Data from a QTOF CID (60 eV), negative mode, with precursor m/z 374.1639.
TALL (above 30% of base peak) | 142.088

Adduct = [M-H]-
Neutral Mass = 375.1707
Candidate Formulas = C19H26N3O3P (0.0 ppm), C12H30ClN5O4S (+1.3 ppm), C18H22FN5O3 (+1.4 ppm), C13H31ClN3O5P (+5.8 ppm); 71 CHNOPSFCl formulas within 10 ppm
Formula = C18H22FN5O3
Fragments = 142.088 C7H12NO2-
Groups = carboxylic acid; urea; benzene ring; piperidine; aryl fluoride
Smiles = CC1CC(C(=O)O)CN(C(=O)NCc2ncn(Cc3cccc(F)c3)n2)C1
